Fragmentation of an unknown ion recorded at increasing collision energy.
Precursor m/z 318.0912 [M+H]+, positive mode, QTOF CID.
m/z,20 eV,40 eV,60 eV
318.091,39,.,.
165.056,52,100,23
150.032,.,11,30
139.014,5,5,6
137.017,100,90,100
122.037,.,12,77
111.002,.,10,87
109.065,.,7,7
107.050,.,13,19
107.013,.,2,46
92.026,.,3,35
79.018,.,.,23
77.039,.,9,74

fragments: 165.056 C9H9O3+, 137.017 C6H5N2S+, 107.050 C7H7O+, 77.039 C6H5+
formula: C15H15N3O3S
smiles: COc1ccc(OC)c(C(=O)NCc2cn3ccsc3n2)c1
